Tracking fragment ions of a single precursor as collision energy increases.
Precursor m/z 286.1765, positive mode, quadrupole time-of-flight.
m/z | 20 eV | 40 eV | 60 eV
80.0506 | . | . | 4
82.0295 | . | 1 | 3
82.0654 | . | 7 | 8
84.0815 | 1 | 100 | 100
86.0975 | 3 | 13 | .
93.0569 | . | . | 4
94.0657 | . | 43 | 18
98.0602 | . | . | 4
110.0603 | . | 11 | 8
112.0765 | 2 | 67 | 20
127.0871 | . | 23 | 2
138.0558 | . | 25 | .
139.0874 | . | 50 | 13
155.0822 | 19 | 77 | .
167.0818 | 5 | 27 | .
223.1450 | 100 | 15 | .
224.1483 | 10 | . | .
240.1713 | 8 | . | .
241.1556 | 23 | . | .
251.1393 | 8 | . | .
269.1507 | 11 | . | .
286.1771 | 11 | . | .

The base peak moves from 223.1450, C12H19N2O2+, at the lowest energy to 84.0815, C5H10N+, at the highest.
Which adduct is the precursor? [M+H]+
Annotate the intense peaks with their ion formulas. 269.1507 C13H21N2O4+; 241.1556 C12H21N2O3+; 223.1450 C12H19N2O2+; 167.0818 C8H11N2O2+; 155.0822 C7H11N2O2+; 139.0874 C7H11N2O+; 138.0558 C7H8NO2+; 127.0871 C6H11N2O+
Which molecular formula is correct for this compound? C13H23N3O4
Write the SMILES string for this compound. C(C)(C)CC(NC(=O)C1CCCN(C(N)=O)C1)C(=O)O
